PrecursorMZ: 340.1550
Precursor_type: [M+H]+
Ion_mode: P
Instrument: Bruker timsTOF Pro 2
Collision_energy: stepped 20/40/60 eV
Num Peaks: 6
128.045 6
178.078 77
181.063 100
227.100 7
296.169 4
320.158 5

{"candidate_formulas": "C11H23FN5O4P (+1.6 ppm), C20H21NO4 (+2.0 ppm), C10H19F6N5O (-4.9 ppm), C18H18FN5O (-5.4 ppm); 46 CHNOPSFCl formulas within 10 ppm", "formula": "C20H21NO4", "precursor_ion": "C20H22NO4+", "groups": "carboxylic acid; amide; methoxy; benzene ring", "smiles": "COc1ccccc1-c1ccc(C(C)NC(=O)C2(C(=O)O)CC2)cc1"}
